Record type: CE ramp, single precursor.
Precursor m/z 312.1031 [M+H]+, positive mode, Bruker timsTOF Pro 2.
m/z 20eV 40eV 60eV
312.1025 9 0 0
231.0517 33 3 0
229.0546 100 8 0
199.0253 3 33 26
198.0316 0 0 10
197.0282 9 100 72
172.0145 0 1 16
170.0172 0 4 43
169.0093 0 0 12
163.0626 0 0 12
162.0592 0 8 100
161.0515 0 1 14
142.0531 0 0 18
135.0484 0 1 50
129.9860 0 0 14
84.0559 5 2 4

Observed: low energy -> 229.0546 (C10H11ClFN2O+) base peak; high energy -> 162.0592 (C9H7FN2+) base peak.
Major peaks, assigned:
229.0546 C10H11ClFN2O+; 197.0282 C9H7ClFN2+; 170.0172 C8H6ClFN+; 162.0592 C9H7FN2+; 161.0515 C9H6FN2+; 129.9860 C5H2ClFN+
Which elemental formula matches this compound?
C13H15ClFN5O
Connectivity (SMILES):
COC1CC(c2nncn2C)N(c2ncc(Cl)cc2F)C1
